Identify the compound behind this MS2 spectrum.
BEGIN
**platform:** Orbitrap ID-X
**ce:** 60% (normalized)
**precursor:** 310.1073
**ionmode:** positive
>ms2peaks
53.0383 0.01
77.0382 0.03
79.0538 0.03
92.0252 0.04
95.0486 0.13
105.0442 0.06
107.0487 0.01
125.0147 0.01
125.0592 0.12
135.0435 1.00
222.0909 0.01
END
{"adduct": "[M+H]+", "formula": "C18H15NO4", "smiles": "COc1ccc(C(=O)Oc2cc(=O)n(C)c3ccccc23)cc1"}
